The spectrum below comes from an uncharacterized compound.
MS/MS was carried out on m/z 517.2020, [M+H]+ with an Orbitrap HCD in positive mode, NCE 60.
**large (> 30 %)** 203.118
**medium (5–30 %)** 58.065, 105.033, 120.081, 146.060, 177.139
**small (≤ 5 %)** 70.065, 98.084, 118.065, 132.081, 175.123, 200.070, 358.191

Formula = C27H28N6O3S
Smiles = CN1CCN(c2ccc(C(=O)Nc3cc(-c4cccc(NS(=O)(=O)c5ccccc5)c4)[nH]n3)cc2)CC1
Name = bpr1j-097
